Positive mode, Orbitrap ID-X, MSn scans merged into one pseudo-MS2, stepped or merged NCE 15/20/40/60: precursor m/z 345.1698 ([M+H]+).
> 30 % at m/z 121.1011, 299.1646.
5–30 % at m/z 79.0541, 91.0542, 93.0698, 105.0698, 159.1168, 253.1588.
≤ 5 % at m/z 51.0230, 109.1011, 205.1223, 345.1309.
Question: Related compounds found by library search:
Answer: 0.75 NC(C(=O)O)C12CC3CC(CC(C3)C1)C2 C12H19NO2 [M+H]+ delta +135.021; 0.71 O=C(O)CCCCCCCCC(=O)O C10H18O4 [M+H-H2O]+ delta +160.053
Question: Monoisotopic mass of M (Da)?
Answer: 344.1624
Question: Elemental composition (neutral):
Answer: C20H24O5
Question: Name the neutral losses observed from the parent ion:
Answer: CH2O2 (formic acid (or H2O + CO)) to 299.1646
Question: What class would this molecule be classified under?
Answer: Lactones / Delta valerolactones
Question: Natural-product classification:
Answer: Terpenoids > Diterpenoids
Question: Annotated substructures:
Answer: lactone; furan
Question: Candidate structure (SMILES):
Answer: CC1CCC2(C)C3(C)CCC2(OC3=O)C12CC(c1ccoc1)OC2=O
Question: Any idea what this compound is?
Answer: Isochiliolide lactone
Question: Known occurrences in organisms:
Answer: Conyza schimperi, Conyza pyrrhopappa, Conyza aegyptiaca
